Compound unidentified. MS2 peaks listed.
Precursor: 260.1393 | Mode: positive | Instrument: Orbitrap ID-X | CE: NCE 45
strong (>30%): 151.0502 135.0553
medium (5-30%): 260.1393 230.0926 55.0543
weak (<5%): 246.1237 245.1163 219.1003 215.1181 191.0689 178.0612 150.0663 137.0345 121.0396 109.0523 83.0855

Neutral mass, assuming [M+H]+: 260.1393 - 1.0073 = 259.1320 Da.
With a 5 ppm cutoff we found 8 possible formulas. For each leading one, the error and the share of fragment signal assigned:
C14H17N3O2 -0.2 ppm, 100%
C6H19ClFN7O -1.3 ppm, 7%
C7H17N9S -2.9 ppm, 5%
Since C14H17N3O2 explains more fragment intensity than any rival, it was chosen (-0.2 ppm, RDBE 8).
Fragments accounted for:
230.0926 C12H12N3O2+, loss of C2H6
135.0553 C7H7N2O+, loss of C7H11NO
55.0543 C4H7+, loss of C10H11N3O2
Name: 4-[5-(2-cyclopropylpropan-2-yl)-1,2,4-oxadiazol-3-yl]-2-methoxypyridine; Formula: C14H17N3O2; SMILES: COc1cc(-c2noc(C(C)(C)C3CC3)n2)ccn1
